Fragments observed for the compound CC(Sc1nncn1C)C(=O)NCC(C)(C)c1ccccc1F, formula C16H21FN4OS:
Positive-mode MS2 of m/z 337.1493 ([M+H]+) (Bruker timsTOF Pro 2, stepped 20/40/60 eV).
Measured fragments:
84.056 = 6 "C3H6N3+" | 103.054 = 3 "C8H7+" | 109.045 = 54 "C7H6F+" | 115.020 = 2 | 116.028 = 5 "C3H6N3S+" | 123.061 = 5 "C8H8F+" | 142.044 = 35 "C5H8N3S+" | 151.092 = 2 "C10H12F+" | 169.055 = 2 | 170.039 = 100 "C6H8N3OS+" | 172.036 = 5 | 194.134 = 8 "C12H17FN+" | 337.150 = 27 "C16H22FN4OS+"
CCS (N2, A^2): 178.5
